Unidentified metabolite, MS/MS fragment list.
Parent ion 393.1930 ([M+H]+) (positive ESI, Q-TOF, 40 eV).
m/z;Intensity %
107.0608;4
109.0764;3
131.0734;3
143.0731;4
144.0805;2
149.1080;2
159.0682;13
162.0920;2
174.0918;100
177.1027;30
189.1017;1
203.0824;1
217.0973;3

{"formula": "C22H24N4O3", "smiles": "COc1ccc2[nH]cc(CCNC(=O)Nc3ccc(NC(=O)C4CC4)cc3)c2c1"}
